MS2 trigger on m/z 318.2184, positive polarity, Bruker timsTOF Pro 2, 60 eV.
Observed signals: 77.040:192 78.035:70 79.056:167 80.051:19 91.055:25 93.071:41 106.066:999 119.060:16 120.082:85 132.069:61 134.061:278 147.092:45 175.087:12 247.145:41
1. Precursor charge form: [M+H]+
2. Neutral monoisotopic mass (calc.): 317.2103
3. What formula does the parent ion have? C18H28N3O2+
4. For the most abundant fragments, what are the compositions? 134.061 C8H8NO+, 106.066 C7H8N+, 77.040 C6H5+
5. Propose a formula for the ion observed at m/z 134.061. C8H8NO+
6. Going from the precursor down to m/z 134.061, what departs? C10H20N2O
7. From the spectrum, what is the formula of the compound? C18H27N3O2
8. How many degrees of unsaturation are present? 7
9. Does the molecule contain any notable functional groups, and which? amide, methoxy, tertiary amine, pyridine, pyrrolidine
10. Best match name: 3-ethyl-5-[(2S,4S)-4-methoxy-2-[(pyrrolidin-1-yl)methyl]pyrrolidine-1-carbonyl]pyridine
11. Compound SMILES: CCc1cncc(C(=O)N2CC(OC)CC2CN2CCCC2)c1
